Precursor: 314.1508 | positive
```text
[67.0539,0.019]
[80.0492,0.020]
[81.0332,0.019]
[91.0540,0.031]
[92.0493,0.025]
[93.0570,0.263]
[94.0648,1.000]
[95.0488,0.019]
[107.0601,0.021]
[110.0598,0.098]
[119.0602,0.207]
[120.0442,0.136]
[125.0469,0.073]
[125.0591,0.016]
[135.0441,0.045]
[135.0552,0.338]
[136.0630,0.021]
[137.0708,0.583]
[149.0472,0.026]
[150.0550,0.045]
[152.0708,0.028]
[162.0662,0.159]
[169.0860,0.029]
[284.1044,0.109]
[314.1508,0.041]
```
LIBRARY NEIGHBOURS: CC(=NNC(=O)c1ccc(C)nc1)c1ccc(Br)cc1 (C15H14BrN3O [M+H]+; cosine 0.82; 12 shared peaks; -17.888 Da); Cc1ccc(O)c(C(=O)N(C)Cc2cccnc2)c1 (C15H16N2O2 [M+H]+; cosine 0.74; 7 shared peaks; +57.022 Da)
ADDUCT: [M+H]+
NEUTRAL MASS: 313.1426
CANDIDATE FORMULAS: C14H20FN3O4 (-0.8 ppm), C17H19N3O3 (+2.8 ppm), C11H21F2N3O5 (-4.5 ppm), C14H23ClF3NO (+4.8 ppm); 16 CHNOPSFCl formulas within 5 ppm
FORMULA: C17H19N3O3
FRAGMENTS: 162.0662 C8H8N3O+, 137.0708 C7H9N2O+, 135.0552 C7H7N2O+, 135.0441 C8H7O2+, 120.0442 C7H6NO+, 119.0602 C7H7N2+, 94.0648 C6H8N+, 93.0570 C6H7N+
GROUPS: amide; methoxy; benzene ring; pyridine
SMILES: CCOc1ccc(C=NNC(=O)c2ccc(C)nc2)cc1OC
INSTRUMENT: Orbitrap ID-X
COLLISION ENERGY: 45% (normalized)
